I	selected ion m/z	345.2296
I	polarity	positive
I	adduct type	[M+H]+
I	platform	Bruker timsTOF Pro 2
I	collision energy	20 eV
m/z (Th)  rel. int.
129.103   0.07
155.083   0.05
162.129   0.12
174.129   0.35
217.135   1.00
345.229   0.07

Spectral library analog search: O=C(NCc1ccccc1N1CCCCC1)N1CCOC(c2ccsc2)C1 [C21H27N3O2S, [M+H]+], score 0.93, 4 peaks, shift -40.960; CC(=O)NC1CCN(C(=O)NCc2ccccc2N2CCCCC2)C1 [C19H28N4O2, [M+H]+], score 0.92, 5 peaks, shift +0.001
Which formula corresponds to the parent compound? C19H28N4O2
Annotation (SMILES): c1(C)ccc(CNC(=O)NCC(=O)N2CCCC2)c(N2CCCC2)c1
